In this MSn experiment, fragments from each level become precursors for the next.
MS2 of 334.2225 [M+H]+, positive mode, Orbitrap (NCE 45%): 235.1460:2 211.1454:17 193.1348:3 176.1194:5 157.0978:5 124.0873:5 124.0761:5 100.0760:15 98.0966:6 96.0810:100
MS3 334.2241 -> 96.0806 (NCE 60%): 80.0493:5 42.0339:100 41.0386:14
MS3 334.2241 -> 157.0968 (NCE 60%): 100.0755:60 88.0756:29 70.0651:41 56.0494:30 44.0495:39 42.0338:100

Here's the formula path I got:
C17H28N5O2+ -(C11H18N4O2)-> C6H10N+
C17H28N5O2+ -(C10H15N3)-> C7H13N2O2+
Formula	C17H27N5O2
Smiles	Cc1cc(N(C)C2CCN(CC(=O)N3CCOCC3)CC2)ncn1
